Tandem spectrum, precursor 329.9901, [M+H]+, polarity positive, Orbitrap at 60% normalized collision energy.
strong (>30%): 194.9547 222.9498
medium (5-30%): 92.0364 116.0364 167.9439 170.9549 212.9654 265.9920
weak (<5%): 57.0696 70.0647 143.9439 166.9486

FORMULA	C11H12BrN3O2S
PRECURSOR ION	C11H13BrN3O2S+
FRAGMENTS	222.9498 C8H4BrN2O+, 194.9547 C7H4BrN2+, 116.0364 C7H4N2+
SMILES	C[S+]([O-])CCNC(=O)c1ccc2c(Br)cnn2c1
